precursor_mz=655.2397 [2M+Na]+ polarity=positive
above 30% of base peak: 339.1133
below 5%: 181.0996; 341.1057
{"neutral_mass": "316.1245", "formula": "C17H20N2O2S", "precursor_ion": "C34H40N4NaO4S2+", "smiles": "Cc1ccc(C2CCN(S(=O)(=O)c3ccccn3)C2)c(C)c1", "instrument": "Bruker timsTOF Pro 2", "collision_energy": "60 eV", "ccs": "249.6"}
